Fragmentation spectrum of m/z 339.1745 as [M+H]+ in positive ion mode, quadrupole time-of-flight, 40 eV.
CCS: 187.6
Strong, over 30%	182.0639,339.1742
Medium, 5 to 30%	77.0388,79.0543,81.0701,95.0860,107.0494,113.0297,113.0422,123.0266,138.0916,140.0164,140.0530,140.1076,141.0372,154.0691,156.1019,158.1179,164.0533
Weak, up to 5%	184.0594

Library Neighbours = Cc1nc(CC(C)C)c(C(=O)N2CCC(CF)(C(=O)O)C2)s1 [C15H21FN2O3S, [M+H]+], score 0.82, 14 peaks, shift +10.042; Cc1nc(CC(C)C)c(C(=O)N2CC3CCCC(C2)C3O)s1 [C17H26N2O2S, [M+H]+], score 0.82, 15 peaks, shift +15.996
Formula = C17H26N2O3S
Fragments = 182.0639 C9H12NOS+; 164.0533 C9H10NS+; 158.1179 C8H16NO2+; 156.1019 C8H14NO2+; 154.0691 C8H12NS+; 138.0916 C8H12NO+; 113.0297 C5H7NS+; 79.0543 C6H7+
Groups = carboxylic acid, amide, piperidine, thiazole
Smiles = Cc1nc(CC(C)C)c(C(=O)N2CCC(CCC(=O)O)CC2)s1
